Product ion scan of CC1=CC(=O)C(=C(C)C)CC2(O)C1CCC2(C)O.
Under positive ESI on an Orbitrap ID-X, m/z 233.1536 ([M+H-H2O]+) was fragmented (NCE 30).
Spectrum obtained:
(43.0176 100) C2H3O+;
(81.0695 12) C6H9+;
(99.0800 30) C6H11O+;
(131.0853 11) C10H11+;
(135.0802 12) C9H11O+;
(145.1009 28) C11H13+;
(147.0802 18) C10H11O+;
(149.0959 13) C10H13O+;
(159.0803 11) C11H11O+;
(173.0961 17) C12H13O+;
(173.1325 17) C13H17+;
(175.1117 61) C12H15O+;
(187.1480 23) C14H19+;
(191.1430 18) C13H19O+;
(215.1434 18) C15H19O+;
(233.1540 19) C15H21O2+
